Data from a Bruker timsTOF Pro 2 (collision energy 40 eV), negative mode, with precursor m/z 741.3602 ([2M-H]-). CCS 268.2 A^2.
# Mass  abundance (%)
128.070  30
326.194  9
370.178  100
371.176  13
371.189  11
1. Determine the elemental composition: C20H25N3O4
2. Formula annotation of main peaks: 370.178 C20H24N3O4-; 128.070 C6H10NO2-
3. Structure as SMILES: O=C(O)C1(C)CCN(C(=O)CCc2nc(-c3ccc(C(C)C)cc3)no2)C1
